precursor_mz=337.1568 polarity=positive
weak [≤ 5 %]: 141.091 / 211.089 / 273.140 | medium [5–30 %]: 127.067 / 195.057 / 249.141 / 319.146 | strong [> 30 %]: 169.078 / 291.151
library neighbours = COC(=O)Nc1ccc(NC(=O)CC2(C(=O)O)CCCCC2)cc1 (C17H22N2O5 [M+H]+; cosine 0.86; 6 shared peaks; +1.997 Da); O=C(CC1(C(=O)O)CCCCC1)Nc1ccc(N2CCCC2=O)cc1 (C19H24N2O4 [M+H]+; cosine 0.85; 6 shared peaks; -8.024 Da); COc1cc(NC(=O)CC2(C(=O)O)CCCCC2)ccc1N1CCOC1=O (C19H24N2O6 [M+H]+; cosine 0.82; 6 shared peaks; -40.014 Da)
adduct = [M+H]+
neutral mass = 336.1485
formula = C17H21FN2O4
precursor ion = C17H22FN2O4+
smiles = CC(=O)Nc1cc(NC(=O)CC2(C(=O)O)CCCCC2)ccc1F
name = 1-{[(3-acetamido-4-fluorophenyl)carbamoyl]methyl}cyclohexane-1-carboxylic acid
instrument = Bruker timsTOF Pro 2
collision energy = 20 eV
ccs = 182.8
